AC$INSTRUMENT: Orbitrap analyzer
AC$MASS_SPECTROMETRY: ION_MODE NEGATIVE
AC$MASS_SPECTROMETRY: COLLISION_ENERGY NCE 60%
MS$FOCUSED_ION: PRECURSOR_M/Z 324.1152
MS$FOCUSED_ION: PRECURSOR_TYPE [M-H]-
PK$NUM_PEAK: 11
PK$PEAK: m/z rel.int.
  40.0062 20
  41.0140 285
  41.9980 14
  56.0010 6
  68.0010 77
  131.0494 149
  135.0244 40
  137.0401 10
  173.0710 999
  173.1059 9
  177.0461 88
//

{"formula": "C18H16FN3O2", "groups": "amide; benzene ring; aryl fluoride", "smiles": "Cc1ccc(CC(=O)Nc2nnc(Cc3ccc(F)cc3)o2)cc1"}
